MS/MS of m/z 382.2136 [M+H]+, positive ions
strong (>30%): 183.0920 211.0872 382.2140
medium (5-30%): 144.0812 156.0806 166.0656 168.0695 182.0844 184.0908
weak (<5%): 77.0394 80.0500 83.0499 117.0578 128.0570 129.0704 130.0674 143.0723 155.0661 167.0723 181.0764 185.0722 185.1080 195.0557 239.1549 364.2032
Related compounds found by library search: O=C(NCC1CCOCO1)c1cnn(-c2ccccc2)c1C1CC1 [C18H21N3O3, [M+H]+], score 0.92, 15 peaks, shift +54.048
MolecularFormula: C22H27N3O3
How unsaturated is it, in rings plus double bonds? 11
Give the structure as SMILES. CC1(C)CN(C(=O)c2cnn(-c3ccccc3)c2C2CC2)CC2(CCOC2)O1
Name: 9-(5-cyclopropyl-1-phenyl-1H-pyrazole-4-carbonyl)-7,7-dimethyl-2,6-dioxa-9-azaspiro[4.5]decane
MS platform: Bruker timsTOF Pro 2
Energy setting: 20/40/60 eV combined
CCS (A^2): 194.4
